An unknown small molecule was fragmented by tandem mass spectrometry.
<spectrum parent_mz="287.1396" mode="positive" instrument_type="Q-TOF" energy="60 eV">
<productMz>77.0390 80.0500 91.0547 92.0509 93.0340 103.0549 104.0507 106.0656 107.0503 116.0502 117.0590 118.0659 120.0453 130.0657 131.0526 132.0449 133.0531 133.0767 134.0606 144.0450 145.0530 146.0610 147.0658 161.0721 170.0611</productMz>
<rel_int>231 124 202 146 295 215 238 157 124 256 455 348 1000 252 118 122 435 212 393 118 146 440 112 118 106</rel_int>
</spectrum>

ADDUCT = [M+H]+
FORMULA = C16H18N2O3
SMILES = CCC1CN(C(=O)c2oc(C)nc2C)c2ccccc2O1
